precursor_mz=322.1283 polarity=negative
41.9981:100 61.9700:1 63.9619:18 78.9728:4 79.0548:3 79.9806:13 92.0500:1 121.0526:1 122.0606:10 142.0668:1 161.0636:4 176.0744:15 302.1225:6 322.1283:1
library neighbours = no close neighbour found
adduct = [M-H]-
formula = C14H23F2NO3S
smiles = O=C(NS(=O)(=O)CC1CCCCC1)C1CCCC1C(F)F
instrument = Orbitrap ID-X
collision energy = NCE 60
